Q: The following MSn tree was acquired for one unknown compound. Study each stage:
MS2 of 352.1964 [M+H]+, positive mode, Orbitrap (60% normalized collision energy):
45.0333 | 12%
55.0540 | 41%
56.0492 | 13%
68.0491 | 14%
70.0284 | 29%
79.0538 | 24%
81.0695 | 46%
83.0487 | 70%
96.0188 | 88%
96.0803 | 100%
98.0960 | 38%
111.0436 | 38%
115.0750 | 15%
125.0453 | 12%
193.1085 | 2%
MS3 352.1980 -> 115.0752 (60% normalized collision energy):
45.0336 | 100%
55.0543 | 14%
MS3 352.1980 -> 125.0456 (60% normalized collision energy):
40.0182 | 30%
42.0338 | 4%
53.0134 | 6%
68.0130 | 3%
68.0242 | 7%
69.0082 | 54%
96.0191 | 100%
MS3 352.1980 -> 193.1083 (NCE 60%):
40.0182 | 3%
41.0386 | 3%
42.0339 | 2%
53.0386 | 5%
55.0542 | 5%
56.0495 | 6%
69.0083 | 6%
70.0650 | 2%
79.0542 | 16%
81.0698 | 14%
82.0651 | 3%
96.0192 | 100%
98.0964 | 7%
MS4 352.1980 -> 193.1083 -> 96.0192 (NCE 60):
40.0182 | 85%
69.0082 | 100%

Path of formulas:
C16H26N5O4+ -(C10H15N5O2)-> C6H11O2+
C16H26N5O4+ -(C12H21NO3)-> C4H5N4O+
C16H26N5O4+ -(C7H13NO3)-> C9H13N4O+ -(C6H11N)-> C3H2N3O+
formula	C16H25N5O4
smiles	COC1(C(=O)NC2CCN(C(=O)c3cn[nH]n3)C(C)C2)CCCOC1
